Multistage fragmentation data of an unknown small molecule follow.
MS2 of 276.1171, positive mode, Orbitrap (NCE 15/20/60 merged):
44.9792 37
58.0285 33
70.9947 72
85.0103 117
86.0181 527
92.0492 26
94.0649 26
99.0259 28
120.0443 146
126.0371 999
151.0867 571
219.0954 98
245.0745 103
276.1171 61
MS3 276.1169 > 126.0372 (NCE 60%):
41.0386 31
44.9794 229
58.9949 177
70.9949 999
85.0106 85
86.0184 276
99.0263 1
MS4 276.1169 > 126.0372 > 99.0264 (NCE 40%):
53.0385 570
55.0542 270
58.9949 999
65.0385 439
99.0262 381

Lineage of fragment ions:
C14H18N3OS+ -(C8H10N2O)-> C6H8NS+ -(CHN)-> C5H7S+
1. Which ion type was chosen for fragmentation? [M+H]+
2. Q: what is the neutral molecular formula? C14H17N3OS
3. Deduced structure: CNC(=O)c1ccc(NCc2nc(C)c(C)s2)cc1
